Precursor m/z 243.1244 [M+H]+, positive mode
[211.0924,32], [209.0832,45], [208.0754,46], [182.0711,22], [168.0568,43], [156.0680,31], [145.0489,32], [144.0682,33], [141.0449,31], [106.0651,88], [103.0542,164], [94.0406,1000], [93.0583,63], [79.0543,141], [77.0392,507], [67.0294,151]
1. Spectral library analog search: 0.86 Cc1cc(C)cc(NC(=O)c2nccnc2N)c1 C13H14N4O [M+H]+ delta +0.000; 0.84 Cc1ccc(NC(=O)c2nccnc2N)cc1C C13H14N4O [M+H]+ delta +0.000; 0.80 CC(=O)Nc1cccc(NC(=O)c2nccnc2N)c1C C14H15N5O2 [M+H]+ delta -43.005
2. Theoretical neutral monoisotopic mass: 242.1168
3. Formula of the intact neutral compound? C13H14N4O
4. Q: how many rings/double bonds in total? 9
5. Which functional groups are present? amide; benzene ring
6. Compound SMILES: c1cnc(N)c(C(=O)Nc2cccc(CC)c2)n1
7. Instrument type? Bruker timsTOF Pro 2
8. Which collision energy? 60 eV
9. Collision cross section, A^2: 164.2
